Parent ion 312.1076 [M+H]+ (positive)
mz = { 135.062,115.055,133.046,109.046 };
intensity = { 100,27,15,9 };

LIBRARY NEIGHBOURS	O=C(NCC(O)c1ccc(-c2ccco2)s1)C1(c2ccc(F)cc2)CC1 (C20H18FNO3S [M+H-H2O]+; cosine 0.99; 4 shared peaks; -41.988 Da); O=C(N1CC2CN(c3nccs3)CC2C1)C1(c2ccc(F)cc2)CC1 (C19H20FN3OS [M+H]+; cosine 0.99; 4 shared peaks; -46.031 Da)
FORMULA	C15H18FNO3S
FRAGMENTS	135.062 C9H8F+; 133.046 C9H6F+; 109.046 C7H6F+
SMILES	CC1C(NC(=O)C2(c3cccc(F)c3)CC2)CCS1(=O)=O
INSTRUMENT	Bruker timsTOF Pro 2
COLLISION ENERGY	40 eV
CCS	168.4
